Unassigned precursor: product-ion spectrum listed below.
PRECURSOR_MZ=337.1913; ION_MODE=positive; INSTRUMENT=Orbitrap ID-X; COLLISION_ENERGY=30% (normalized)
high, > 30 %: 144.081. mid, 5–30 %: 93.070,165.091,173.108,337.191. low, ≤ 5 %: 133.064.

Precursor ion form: [M+H]+. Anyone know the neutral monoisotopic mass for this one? 336.1838. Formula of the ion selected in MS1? C21H25N2O2+. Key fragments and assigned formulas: 165.091 C10H13O2+; 144.081 C10H10N+; 93.070 C7H9+. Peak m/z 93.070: C7H9+. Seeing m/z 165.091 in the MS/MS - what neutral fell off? C11H12N2. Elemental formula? C21H24N2O2. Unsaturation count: 11. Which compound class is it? Ibogan-type alkaloids. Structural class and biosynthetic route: Alkaloids / Tryptophan alkaloids. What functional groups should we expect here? ester; methoxy; tertiary amine; benzene ring; indole; piperidine. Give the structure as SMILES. CCC1=CC2CN3CCc4c([nH]c5ccccc45)C(C(=O)OC)(C2)C13. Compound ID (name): Catharanthine.
